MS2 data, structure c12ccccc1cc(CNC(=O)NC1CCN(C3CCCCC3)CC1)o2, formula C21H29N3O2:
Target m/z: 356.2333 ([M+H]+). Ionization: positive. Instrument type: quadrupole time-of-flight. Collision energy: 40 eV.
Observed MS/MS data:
[166.160, 100] C11H20N+, [84.082, 60] C5H10N+, [131.050, 52] C9H7O+,
[209.165, 35] C12H21N2O+, [127.088, 28] C6H11N2O+, [183.186, 17] C11H23N2+,
[83.087, 8] C6H11+, [101.109, 7] C5H13N2+, [356.233, 6] C21H30N3O2+,
[257.130, 3] C15H17N2O2+, [82.067, 2] C5H8N+, [164.144, 2] C11H18N+,
[112.114, 2] C7H14N+
CCS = 188.9
